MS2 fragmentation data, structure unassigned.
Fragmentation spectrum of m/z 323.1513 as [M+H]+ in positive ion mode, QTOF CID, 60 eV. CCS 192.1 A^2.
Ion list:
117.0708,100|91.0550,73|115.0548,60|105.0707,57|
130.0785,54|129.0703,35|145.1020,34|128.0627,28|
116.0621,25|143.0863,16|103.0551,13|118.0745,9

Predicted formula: C18H18N4O2. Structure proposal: NC(=O)c1c[nH]c(-c2noc(C3CCc4ccccc4CC3)n2)c1.
